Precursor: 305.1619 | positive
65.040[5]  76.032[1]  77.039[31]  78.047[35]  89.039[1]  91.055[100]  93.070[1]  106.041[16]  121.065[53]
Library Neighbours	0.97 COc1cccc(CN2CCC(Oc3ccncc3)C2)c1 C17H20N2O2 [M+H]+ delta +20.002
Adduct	[M+H]+
Candidate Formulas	C15H20N4O3 (+3.6 ppm), C15H20F4N2 (-5.4 ppm), C15H23ClF2N2 (+9.3 ppm); 22 CHNOPSFCl formulas within 10 ppm
Formula	C15H20N4O3
Diagnostic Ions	91.055 = benzyl/tropylium; 77.039 = phenyl
Smiles	COc1cccc(CN(C)C(=O)Cn2nc(C)n(C)c2=O)c1
Name	2-(3,4-dimethyl-5-oxo-4,5-dihydro-1H-1,2,4-triazol-1-yl)-N-[(3-methoxyphenyl)methyl]-N-methylacetamide
Instrument	Bruker timsTOF Pro 2
Collision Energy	60 eV
Ccs	173.5
